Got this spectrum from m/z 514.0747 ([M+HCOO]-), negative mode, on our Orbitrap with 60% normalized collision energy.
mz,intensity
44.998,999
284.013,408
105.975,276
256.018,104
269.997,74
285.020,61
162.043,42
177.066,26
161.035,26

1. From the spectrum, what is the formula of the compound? C22H19N3O5S2
2. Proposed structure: COc1cc2ncn(-c3cc(OCc4ccccc4S(C)(=O)=O)c(C#N)s3)c2cc1OC
